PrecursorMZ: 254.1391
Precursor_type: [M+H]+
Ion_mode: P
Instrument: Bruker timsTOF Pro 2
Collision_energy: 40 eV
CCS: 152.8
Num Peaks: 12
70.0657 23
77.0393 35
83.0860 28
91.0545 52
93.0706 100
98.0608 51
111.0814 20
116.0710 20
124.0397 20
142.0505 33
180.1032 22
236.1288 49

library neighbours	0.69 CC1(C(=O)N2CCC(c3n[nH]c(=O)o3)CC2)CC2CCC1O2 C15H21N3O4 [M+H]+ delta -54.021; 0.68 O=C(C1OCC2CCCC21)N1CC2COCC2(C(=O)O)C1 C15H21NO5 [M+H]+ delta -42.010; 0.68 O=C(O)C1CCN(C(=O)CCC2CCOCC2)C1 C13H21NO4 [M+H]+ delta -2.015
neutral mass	253.1314
formula	C13H19NO4
diagnostic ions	70.0657 = pyrrolinium (proline/pyrrolidine immonium)
groups	carboxylic acid; amide; pyrrolidine
smiles	O=C(O)C1CCN(C(=O)C23CCCC2OCC3)C1
